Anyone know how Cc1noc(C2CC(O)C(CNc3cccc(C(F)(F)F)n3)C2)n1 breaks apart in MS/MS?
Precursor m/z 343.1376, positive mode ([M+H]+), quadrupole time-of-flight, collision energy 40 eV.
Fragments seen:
MAJOR: 79.0548,107.0495,155.0419,163.0870,175.0481 | MODERATE: 77.0393,143.0418,146.0215,163.0482,173.0325,239.0798,267.0745 | MINOR: 94.0658,128.0309,219.0738,241.0948
